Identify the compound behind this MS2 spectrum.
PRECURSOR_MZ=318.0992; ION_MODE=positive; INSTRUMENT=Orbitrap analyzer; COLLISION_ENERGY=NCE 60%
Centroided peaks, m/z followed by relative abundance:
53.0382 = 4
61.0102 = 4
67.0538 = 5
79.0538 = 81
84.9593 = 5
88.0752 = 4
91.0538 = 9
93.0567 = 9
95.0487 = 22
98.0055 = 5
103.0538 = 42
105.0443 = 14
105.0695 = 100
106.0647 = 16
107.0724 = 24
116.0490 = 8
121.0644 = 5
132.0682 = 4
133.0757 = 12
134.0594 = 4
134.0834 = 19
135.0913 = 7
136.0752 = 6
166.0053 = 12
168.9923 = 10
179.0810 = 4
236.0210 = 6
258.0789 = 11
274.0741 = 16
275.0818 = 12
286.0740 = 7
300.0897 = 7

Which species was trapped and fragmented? [M+H]+
Label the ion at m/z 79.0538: C6H7+
Based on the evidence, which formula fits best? C16H16ClN3O2
Functional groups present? amide, methoxy, benzene ring, aryl chloride
Any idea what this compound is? N-(5-Chloro-2-methoxyphenyl)-5,6,7,8-tetrahydrocinnoline-3-carboxamide
Translate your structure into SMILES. COc1ccc(Cl)cc1NC(=O)c1cc2c(nn1)CCCC2
